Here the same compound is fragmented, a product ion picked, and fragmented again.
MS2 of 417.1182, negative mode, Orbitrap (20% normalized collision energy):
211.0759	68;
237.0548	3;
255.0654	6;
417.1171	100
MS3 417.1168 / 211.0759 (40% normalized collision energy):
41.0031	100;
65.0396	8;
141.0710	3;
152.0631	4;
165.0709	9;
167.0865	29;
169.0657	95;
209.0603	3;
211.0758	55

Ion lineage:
C21H21O9-, minus C7H10O7 gives C14H11O2-
What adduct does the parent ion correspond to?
[M-H]-
Formula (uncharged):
C21H22O9
Please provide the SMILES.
O=C(OC1OC(CO)C(O)C(O)C1O)c1c(O)cc(O)cc1C=Cc1ccccc1
What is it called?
[3,4,5-trihydroxy-6-(hydroxymethyl)oxan-2-yl] 2,4-dihydroxy-6-[(E)-2-phenylethenyl]benzoate
